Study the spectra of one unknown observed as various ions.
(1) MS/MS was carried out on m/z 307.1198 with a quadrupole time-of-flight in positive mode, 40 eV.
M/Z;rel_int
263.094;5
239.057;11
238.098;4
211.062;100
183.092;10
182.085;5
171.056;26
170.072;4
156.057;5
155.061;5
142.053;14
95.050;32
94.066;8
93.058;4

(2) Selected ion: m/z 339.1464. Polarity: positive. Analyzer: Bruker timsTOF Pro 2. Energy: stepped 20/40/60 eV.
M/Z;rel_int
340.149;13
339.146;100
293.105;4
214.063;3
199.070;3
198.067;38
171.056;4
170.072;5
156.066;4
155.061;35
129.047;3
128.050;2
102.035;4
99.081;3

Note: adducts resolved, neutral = 338.1387 from 307.1198 as [M+H-CH3OH]+; 338.1391 from 339.1464 as [M+H]+.
formula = C18H18N4O3
fragments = from the [M+H]+ precursor, 293.105 C16H13N4O2+; 171.056 C10H7N2O+; 155.061 C10H7N2+; 99.081 C6H11O+
smiles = COC(C)(c1nc(-c2ccc(Oc3ncccn3)cc2)no1)C1CC1
